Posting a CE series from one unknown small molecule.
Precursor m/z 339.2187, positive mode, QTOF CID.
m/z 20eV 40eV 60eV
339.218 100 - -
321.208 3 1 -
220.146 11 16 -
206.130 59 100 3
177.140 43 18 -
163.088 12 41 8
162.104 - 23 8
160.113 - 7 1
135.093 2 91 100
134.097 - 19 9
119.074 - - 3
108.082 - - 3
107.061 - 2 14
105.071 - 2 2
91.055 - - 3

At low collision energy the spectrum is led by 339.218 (C20H27N4O+); at high energy, 135.093 (C8H11N2+) takes over.
- Which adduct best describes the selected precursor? [M+H]+
- Write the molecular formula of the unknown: C20H26N4O
- Canonical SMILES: CN1CCN(C(=O)Cc2n[nH]c3c2CCCC3)C(c2ccccc2)C1
- What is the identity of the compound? 1-(4-methyl-2-phenylpiperazin-1-yl)-2-(4,5,6,7-tetrahydro-1H-indazol-3-yl)ethan-1-one
